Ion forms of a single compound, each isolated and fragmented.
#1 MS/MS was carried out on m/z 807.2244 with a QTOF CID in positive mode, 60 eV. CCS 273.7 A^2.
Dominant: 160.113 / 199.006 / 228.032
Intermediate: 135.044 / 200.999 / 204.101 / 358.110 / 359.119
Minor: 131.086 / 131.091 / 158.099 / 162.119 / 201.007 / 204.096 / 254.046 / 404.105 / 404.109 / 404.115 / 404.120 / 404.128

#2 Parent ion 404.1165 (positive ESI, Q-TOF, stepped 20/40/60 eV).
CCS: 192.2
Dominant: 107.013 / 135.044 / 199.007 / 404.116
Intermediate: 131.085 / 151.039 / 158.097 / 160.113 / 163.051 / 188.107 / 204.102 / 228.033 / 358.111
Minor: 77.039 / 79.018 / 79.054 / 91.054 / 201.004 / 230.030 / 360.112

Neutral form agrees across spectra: 403.1086 from 807.2244 as [2M+H]+; 403.1092 from 404.1165 as [M+H]+.
Elemental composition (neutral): C20H21NO6S. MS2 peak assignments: from the [2M+H]+ precursor, 358.110 C19H20NO4S+, 228.032 C9H10NO4S+, 199.006 C8H7O4S+, 160.113 C11H14N+, 135.044 C8H7O2+. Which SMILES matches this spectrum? O=C(O)C1(c2ccccc2)CCN(S(=O)(=O)c2ccc3c(c2)OCCO3)CC1.
